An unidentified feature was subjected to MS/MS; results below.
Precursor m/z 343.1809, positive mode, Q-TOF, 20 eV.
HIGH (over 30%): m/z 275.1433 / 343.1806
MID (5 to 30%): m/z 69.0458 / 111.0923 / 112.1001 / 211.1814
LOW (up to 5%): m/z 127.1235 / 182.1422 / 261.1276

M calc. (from [M+H]+): 343.1809 - 1.0073 = 342.1736 Da
Of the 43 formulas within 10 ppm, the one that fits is C15H26N4O3S (+3.1 ppm, RDBE 5).
Interpreting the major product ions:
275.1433 C12H23N2O3S+, loss of C3H4N2
112.1001 C6H12N2+, loss of C9H15N2O3S
111.0923 C6H11N2+, loss of C9H16N2O3S
69.0458 C3H5N2+, loss of C12H22N2O3S
The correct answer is 1-ethyl-2-(1H-imidazol-2-yl)-4-[(oxan-2-yl)methanesulfonyl]piperazine, C15H26N4O3S, SMILES CCN1CCN(S(=O)(=O)CC2CCCCO2)CC1c1ncc[nH]1.
